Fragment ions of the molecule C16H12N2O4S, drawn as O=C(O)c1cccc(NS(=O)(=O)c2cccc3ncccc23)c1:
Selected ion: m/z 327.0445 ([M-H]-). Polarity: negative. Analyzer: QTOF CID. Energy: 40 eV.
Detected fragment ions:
abundant	217.0775,219.0928
less abundant	92.0508 [C6H6N-],144.0461,128.0503 [C9H6N-],91.0427 [C6H5N-],327.0452 [C16H11N2O4S-],192.0131 [C9H6NO2S-],136.0413 [C7H6NO2-],283.0546 [C15H11N2O2S-],143.0614
low abundance	135.0320 [C7H5NO2-],263.0839,207.0209
CCS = 170.6
